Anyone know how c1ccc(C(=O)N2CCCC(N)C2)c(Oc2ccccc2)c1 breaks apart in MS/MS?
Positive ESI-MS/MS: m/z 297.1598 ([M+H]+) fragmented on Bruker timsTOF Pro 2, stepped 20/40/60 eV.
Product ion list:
  197.061 (100) = C13H9O2+
  297.161 (9) = C18H21N2O2+
  141.071 (9) = C11H9+
  115.055 (7)
  280.134 (5) = C18H18NO2+
  168.058 (2) = C12H8O+
